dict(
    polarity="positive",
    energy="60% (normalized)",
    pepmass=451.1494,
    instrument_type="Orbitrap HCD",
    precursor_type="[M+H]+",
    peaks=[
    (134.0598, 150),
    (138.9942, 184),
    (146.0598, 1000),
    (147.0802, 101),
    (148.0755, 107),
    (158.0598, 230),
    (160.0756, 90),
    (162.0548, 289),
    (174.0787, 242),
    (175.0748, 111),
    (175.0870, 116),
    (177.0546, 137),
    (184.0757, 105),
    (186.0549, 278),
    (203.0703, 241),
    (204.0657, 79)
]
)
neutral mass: 450.1427
formula: C24H22N2O7
rdbe: 15
smiles: Cc1cc(=O)oc2cc(OC(C)C(=O)NC(Cc3c[nH]c4ccc(O)cc34)C(=O)O)ccc12
